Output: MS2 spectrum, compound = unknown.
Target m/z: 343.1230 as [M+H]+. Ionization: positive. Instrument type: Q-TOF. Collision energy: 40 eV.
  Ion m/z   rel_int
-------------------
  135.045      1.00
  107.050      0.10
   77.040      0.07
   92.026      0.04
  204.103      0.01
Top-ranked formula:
C17H18N4O2S
Connectivity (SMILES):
COc1ccc(C(=O)N2CCN(c3snc(C)c3C#N)CC2)cc1
